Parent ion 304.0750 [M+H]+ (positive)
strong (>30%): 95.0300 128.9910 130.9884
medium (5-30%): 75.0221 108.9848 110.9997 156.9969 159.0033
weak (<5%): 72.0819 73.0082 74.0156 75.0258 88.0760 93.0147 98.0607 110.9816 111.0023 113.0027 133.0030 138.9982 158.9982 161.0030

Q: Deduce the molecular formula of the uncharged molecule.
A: C13H15ClFNO4
Q: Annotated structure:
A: CCN(CCC(=O)O)C(=O)COc1ccc(F)c(Cl)c1
Q: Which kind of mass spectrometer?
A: Bruker timsTOF Pro 2
Q: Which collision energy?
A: 60 eV
Q: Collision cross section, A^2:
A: 168.4
